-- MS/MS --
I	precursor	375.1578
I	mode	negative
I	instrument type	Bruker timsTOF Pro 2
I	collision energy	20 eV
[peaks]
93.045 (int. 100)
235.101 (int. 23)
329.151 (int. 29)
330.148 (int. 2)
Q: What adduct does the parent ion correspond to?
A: [M+HCOO]-
Q: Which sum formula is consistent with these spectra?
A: C16H19FN6O
Q: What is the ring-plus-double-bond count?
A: 10
Q: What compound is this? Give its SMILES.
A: O=C(NCC1CC(F)CN1Cc1ncccn1)Nc1cccnc1
